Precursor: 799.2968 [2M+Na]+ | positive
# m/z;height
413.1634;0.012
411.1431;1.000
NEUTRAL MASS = 388.1535
FORMULA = C22H20N4O3
FRAGMENTS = 411.1431 C22H20N4NaO3+
INSTRUMENT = Bruker timsTOF Pro 2
COLLISION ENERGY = stepped 20/40/60 eV
CCS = 285.3
